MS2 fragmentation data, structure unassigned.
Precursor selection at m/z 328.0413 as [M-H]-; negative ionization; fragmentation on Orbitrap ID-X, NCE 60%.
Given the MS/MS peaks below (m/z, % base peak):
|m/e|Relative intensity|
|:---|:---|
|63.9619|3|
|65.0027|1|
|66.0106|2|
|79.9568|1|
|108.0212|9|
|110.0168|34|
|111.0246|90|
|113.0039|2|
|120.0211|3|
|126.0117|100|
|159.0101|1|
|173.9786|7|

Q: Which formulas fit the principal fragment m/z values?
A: 111.0246 C6H4FO-
Q: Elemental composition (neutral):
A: C12H12FN3O5S
Q: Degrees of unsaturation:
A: 8
Q: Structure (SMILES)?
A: Cn1ccc(NS(=O)(=O)c2ccc(OCC(=O)O)c(F)c2)n1
